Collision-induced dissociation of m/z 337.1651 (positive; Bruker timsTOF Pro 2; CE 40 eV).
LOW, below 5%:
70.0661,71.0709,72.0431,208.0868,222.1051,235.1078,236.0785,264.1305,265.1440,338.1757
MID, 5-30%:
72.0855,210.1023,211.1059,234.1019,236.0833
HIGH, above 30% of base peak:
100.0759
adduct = [M+Na]+
formula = C17H22N4O2
smiles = CC(C)CN1CCN(Cc2nc(-c3ccccc3)no2)CC1=O
